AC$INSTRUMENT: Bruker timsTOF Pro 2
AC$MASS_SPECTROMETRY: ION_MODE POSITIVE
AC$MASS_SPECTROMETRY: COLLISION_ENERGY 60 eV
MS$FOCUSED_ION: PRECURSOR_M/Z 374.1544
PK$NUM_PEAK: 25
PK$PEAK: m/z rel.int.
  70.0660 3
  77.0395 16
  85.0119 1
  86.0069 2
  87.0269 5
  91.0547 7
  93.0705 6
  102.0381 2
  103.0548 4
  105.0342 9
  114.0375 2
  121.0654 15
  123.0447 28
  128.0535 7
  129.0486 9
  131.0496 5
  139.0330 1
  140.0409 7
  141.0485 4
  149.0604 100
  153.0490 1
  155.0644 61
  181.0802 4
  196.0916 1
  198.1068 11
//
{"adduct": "[M+H]+", "formula": "C19H23N3O3S", "smiles": "CCc1cnc(N2CCN(C(=O)Cc3ccc4c(c3)OCCO4)CC2)s1", "name": "2-(2,3-dihydro-1,4-benzodioxin-6-yl)-1-[4-(5-ethyl-1,3-thiazol-2-yl)piperazin-1-yl]ethan-1-one"}
